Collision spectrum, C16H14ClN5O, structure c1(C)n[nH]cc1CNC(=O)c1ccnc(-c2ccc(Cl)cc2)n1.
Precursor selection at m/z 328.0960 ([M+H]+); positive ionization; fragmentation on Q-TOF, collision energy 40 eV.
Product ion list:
strong (>30%): 95.0612 189.0218
medium (5-30%): 138.0671 191.0375 234.0435
weak (<5%): 162.0119
CCS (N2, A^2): 191.1
